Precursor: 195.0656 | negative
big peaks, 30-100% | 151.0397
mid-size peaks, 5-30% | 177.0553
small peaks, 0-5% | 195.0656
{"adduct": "[M-H]-", "neutral_mass": "196.0736", "candidate_formulas": "C5H13ClN4O2 (+0.9 ppm), C8H14F2OS (-2.4 ppm), C11H13FS (+3.5 ppm), C10H12O4 (-3.5 ppm)", "formula": "C10H12O4", "fragments": "177.0553 C10H9O3-, 151.0397 C8H7O3-", "neutral_losses": "H2O (water) to 177.0553", "class": "Organooxygen compounds / Carbonyl compounds", "groups": "ketone; phenol; alcohol; benzene ring", "smiles": "CC(O)CC(=O)c1cc(O)ccc1O", "instrument": "Orbitrap ID-X", "collision_energy": "20% (normalized)"}
